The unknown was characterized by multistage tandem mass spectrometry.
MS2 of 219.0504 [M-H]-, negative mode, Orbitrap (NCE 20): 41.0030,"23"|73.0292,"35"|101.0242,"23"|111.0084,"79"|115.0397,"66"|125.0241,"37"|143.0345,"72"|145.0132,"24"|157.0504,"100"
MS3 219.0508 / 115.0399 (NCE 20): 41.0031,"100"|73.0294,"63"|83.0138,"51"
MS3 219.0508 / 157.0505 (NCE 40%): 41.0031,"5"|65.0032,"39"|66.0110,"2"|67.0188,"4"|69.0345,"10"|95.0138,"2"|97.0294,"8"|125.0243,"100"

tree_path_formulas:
C8H11O7-, minus C3H4O4 gives C5H7O3-
C8H11O7-, minus CH2O3 gives C7H9O4-
- Identify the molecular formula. C8H12O7
- Can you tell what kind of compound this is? Tricarboxylic acids and derivatives
- What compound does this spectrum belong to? dimethyl
- Structure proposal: O=C(OC)C(O)(CC(=O)O)CC(=O)OC
